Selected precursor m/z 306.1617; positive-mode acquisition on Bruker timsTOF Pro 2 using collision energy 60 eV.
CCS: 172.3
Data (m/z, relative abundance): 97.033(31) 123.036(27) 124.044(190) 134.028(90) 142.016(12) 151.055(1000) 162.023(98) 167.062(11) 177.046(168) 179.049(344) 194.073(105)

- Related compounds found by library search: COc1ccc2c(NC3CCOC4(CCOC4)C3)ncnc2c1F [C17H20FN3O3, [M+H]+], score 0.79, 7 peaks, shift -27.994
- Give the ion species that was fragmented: [M+H]+
- Formulas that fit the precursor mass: C18H24ClNO (-0.7 ppm), C16H20FN3O2 (+1.5 ppm), C13H24ClF4N (+3.5 ppm), C14H25FNO3P (-3.9 ppm); 20 CHNOPSFCl formulas within 10 ppm
- Which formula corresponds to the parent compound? C16H20FN3O2
- Can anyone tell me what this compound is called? 8-fluoro-7-methoxy-N-(3-propyloxolan-3-yl)quinazolin-4-amine
- SMILES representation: CCCC1(Nc2ncnc3c(F)c(OC)ccc23)CCOC1
